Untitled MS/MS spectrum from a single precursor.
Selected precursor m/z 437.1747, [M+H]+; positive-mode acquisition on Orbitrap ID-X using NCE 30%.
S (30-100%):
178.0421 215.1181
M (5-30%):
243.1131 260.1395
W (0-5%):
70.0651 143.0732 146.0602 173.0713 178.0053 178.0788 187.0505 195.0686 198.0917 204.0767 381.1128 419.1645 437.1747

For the [M+H]+ case the neutral comes to 437.1747 - 1.0073 = 436.1674 Da.
Of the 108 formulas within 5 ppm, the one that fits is C24H25ClN4O2 (+1.9 ppm, RDBE 14).
Can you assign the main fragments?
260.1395 C14H18N3O2+, loss of C10H8ClN
243.1131 C14H15N2O2+, loss of C10H11ClN2
215.1181 C13H15N2O+, loss of C11H11ClN2O
195.0686 C10H12ClN2+, loss of C14H14N2O2
178.0421 C10H9ClN+, loss of C14H17N3O2
Observed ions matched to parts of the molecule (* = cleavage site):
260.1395 *NC(=O)Cc1nn(CC(C)C)c(=O)c2ccccc12
243.1131 *C(=O)Cc1nn(CC(C)C)c(=O)c2ccccc12
215.1181 *Cc1nn(CC(C)C)c(=O)c2ccccc12
195.0686 *NCCc1c[nH]c2ccc(Cl)cc12
Likely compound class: Benzodiazines
The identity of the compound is CC(C)Cn1nc(CC(=O)NCCc2c[nH]c3ccc(Cl)cc23)c2ccccc2c1=O, formula C24H25ClN4O2.
